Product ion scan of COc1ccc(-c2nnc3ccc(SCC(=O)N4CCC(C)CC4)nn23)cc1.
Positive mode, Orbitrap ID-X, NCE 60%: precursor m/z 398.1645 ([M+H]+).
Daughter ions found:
55.054 / 9.5; 56.049 / 5.4; 62.006 / 9.6; 69.069 / 28.9; 83.085 / 7.6; 88.021 / 10.5; 98.096 / 22.1; 101.042 / 2.6; 126.091 / 15.9; 130.068 / 100.0; 144.084 / 3.2; 172.079 / 14.3
